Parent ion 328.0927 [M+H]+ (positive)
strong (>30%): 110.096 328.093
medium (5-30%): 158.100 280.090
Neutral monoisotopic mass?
327.0860
From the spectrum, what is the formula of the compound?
C16H19ClFNOS
Formula, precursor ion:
C16H20ClFNOS+
Annotate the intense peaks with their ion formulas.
280.090 C15H16ClFNO+; 158.100 C8H16NS+; 110.096 C7H12N+
Name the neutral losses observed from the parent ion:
CH4S (methanethiol) to 280.090
Detected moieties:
amide; thioether; benzene ring; piperidine; pyrrolidine; aryl fluoride; aryl chloride
Candidate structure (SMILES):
CSC1CC2CCC(C1)N2C(=O)Cc1c(F)cccc1Cl
MS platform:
Orbitrap ID-X
Energy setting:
20% (normalized)
